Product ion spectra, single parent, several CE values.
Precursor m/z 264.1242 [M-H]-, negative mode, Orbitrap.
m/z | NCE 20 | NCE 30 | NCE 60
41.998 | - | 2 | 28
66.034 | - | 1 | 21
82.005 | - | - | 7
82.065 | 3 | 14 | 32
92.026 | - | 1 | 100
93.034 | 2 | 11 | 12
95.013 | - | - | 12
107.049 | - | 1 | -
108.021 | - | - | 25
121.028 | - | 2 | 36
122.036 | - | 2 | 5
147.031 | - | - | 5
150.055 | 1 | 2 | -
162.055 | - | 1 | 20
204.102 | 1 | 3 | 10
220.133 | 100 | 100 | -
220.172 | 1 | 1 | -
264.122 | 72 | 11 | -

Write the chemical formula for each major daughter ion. 204.102 C12H14NO2-, 162.055 C9H8NO2-, 121.028 C7H5O2-, 95.013 C5H3O2-, 93.034 C6H5O-, 92.026 C6H4O-, 82.065 C5H8N-, 66.034 C4H4N-
Predicted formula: C14H19NO4
Which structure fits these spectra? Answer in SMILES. O=C(O)C(CC(C)C)NC(=O)c1cccc(OC)c1
Known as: N-(3-methoxybenzoyl)leucine
